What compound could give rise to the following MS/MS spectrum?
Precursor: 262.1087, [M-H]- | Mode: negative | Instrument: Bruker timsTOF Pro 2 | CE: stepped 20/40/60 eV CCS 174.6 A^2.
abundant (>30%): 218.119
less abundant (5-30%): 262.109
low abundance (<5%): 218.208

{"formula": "C14H17NO4", "smiles": "CC1(CNC(=O)c2ccc(C(=O)O)cc2)CCOC1"}
